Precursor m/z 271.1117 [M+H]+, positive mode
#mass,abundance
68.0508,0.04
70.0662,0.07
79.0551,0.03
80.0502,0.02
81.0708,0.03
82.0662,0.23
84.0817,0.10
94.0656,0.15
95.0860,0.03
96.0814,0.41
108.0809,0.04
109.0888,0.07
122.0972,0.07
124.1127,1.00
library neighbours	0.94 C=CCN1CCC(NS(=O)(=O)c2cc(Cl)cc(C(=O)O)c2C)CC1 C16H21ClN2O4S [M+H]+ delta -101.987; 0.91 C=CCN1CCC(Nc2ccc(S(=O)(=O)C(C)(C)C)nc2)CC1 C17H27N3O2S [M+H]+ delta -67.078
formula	C12H18N2O3S
diagnostic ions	84.0817 = tetrahydropyridinium (piperidine type)
smiles	C=CCN1CCC(NS(=O)(=O)c2ccco2)CC1
instrument	Bruker timsTOF Pro 2
collision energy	40 eV
ccs	156.0
